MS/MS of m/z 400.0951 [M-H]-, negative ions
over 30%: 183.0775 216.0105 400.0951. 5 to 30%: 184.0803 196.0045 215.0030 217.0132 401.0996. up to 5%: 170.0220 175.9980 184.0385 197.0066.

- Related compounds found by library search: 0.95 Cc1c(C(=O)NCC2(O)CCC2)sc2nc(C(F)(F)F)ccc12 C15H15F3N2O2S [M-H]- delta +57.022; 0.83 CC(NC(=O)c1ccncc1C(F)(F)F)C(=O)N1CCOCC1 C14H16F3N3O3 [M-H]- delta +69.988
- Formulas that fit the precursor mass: C17H18F3N3O3S (+0.7 ppm), C12H22ClFN5O5P (-1.8 ppm), C12H13F6N7O2 (-2.8 ppm), C20H12FN7O2 (-3.2 ppm), C11H23N5O7S2 (-3.8 ppm); 177 CHNOPSFCl formulas within 10 ppm
- Best-fit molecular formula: C17H18F3N3O3S
- Which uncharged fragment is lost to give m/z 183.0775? C9H6F3NS
- Name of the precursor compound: N-[(4-carbamoyloxan-4-yl)methyl]-3-methyl-6-(trifluoromethyl)thieno[2,3-b]pyridine-2-carboxamide
- Please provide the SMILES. Cc1c(C(=O)NCC2(C(N)=O)CCOCC2)sc2nc(C(F)(F)F)ccc12
- Which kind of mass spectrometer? Bruker timsTOF Pro 2
- Which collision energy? 20/40/60 eV combined
- CCS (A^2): 190.7
